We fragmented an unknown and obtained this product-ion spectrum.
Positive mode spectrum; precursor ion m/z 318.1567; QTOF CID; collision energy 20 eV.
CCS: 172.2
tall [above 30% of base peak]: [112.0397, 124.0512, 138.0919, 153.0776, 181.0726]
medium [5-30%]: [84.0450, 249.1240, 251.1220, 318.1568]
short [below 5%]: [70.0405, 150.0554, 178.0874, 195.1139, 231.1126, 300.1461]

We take [M+H]+, so the intact neutral weighs 318.1567 - 1.0073 = 317.1494 Da.
Even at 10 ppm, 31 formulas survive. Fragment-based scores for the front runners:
C15H19N5O3 +2.0 ppm, 98%
C9H20N9O2P +5.3 ppm, 100%
C13H18F3N5O +9.7 ppm, 100%
Equally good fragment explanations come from C15H19N5O3 and C9H20N9O2P. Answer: C15H19N5O3, with +2.0 ppm error and RDBE 9.
My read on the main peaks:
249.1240 C13H17N2O3+, loss of C2H3N3
181.0726 C7H9N4O2+, loss of C8H11NO
153.0776 C6H9N4O+, loss of C9H11NO2
138.0919 C8H12NO+, loss of C7H8N4O2
124.0512 C5H6N3O+, loss of C10H14N2O2
112.0397 C5H6NO2+, loss of C10H14N4O
84.0450 C4H6NO+, loss of C11H14N4O2
Structural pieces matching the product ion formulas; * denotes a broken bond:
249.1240 *CCC(=O)NCC(=O)Nc1ccc(OCC)cc1
181.0726 *C(=O)CNC(=O)CCn1cncn1
153.0776 *CNC(=O)CCn1cncn1
138.0919 *Nc1ccc(OCC)cc1
Assigned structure CCOc1ccc(NC(=O)CNC(=O)CCn2cncn2)cc1; molecular formula C15H19N5O3.
